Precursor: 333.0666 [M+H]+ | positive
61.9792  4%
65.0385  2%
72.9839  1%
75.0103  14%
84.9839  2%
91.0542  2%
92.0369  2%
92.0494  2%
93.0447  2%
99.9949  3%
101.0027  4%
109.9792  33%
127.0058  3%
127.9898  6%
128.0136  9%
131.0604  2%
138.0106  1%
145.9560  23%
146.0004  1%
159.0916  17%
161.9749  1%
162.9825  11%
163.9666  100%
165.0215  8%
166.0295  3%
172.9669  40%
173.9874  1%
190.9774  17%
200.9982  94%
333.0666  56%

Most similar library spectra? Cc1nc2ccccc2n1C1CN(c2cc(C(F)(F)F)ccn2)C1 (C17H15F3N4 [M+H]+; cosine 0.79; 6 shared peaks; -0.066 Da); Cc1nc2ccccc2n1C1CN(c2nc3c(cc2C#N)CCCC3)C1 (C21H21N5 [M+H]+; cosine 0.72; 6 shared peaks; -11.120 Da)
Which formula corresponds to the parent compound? C16H14Cl2N4
Substructures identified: benzene ring; pyridine; imidazole; aryl chloride
Which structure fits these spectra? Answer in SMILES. Cc1nc2ccccc2n1C1CN(c2ncc(Cl)cc2Cl)C1
Which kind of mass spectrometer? Orbitrap ID-X, MSn scans merged into one pseudo-MS2
Which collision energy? stepped or merged NCE 20/30/40/60
